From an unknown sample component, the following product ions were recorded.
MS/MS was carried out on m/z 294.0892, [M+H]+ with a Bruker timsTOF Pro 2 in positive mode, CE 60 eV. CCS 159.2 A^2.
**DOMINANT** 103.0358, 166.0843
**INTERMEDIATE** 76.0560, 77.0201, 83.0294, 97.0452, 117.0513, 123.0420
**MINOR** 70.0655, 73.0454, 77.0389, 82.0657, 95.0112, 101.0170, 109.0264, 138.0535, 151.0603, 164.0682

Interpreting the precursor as [M+H]+ gives M = 294.0892 - 1.0073, i.e. 293.0819 Da.
Taking C11H14F3N3OS from the 43 candidates at 10 ppm (+3.3 ppm error, RDBE 5).
How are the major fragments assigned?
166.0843 C7H11F3N+, loss of C4H4N2OS
138.0535 C5H7F3N+, loss of C6H8N2OS
123.0420 C5H6F3+, loss of C6H9N3OS
117.0513 C6H7F2+, loss of C5H8FN3OS
103.0358 C5H5F2+, loss of C6H10FN3OS
97.0452 C6H6F+, loss of C5H9F2N3OS
83.0294 C5H4F+, loss of C6H11F2N3OS
77.0201 C3H3F2+, loss of C8H12FN3OS
70.0655 C4H8N+, loss of C7H7F3N2OS
Here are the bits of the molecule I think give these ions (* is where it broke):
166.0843 *CN1CCCC(C(F)(F)F)C1
Identified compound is N-(1,3-thiazol-2-yl)-2-[3-(trifluoromethyl)piperidin-1-yl]acetamide; C11H14F3N3OS; O=C(CN1CCCC(C(F)(F)F)C1)Nc1nccs1
